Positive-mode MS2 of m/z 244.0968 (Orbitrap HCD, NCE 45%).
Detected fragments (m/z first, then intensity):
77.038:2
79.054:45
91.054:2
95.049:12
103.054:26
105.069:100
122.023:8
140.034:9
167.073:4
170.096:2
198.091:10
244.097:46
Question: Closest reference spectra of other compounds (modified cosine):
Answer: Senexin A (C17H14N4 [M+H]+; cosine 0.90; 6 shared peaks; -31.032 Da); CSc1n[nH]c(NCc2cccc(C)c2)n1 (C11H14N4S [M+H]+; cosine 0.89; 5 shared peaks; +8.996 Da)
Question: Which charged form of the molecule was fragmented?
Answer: [M+H]+
Question: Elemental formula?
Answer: C14H13NO3
Question: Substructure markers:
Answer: 77.038 = phenyl
Question: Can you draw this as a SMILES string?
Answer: c1(-n2cc(C(=O)O)ccc2=O)ccc(C)c(C)c1
Question: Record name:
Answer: 1-(3,4-dimethylphenyl)-6-oxo-1,6-dihydropyridine-3-carboxylic acid
